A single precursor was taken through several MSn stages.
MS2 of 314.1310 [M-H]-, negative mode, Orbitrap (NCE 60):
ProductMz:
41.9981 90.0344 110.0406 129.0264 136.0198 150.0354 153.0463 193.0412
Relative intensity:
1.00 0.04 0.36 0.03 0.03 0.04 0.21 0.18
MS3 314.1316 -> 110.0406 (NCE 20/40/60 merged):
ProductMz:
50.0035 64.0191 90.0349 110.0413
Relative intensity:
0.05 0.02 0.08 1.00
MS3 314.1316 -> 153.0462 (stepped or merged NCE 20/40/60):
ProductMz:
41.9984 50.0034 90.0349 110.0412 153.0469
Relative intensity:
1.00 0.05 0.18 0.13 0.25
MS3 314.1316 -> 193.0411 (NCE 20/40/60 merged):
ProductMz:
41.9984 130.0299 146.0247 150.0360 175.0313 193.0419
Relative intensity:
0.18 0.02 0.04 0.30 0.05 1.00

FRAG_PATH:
C17H17FN3O2- -(C11H12N2O2)-> C6H5FN-
Q: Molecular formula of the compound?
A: C17H18FN3O2
Q: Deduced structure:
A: CCN(CC(=O)Nc1ccc(F)c(C(N)=O)c1)c1ccccc1
